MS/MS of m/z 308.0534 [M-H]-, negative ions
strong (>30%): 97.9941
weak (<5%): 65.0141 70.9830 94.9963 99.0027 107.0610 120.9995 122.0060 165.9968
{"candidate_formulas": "C13H15N3O2S2 (+0.3 ppm), C7H18Cl2FN5OS (+4.4 ppm), C11H14F3N3S2 (+8.3 ppm); 68 CHNOPSFCl formulas within 10 ppm", "formula": "C13H15N3O2S2", "precursor_ion": "C13H14N3O2S2-", "fragments": "122.0060 C6H4NS-, 97.9941 C3H2N2S-, 94.9963 C5H3S-", "smiles": "CC(C)c1cnc(NC(=O)CNC(=O)c2ccsc2)s1", "instrument": "Bruker timsTOF Pro 2", "collision_energy": "60 eV", "ccs": "177.2"}
